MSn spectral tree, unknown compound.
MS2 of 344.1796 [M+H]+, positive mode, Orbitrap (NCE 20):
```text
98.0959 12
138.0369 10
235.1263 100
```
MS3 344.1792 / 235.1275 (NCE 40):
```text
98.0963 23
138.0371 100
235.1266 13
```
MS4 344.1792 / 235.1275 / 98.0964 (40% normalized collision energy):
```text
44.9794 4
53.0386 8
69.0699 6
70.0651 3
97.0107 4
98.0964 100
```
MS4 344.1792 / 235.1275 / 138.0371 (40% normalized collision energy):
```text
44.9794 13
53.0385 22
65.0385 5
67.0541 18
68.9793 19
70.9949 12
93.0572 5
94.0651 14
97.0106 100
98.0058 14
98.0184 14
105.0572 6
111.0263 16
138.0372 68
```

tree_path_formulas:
C19H26N3OS+, minus C6H7NO gives C13H19N2S+, minus C7H7NS gives C6H12N+
C19H26N3OS+, minus C6H7NO gives C13H19N2S+, minus C6H11N gives C7H8NS+
{"formula": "C19H25N3OS", "smiles": "Cc1cccnc1OCC1CCN(Cc2nc3c(s2)CCC3)CC1"}
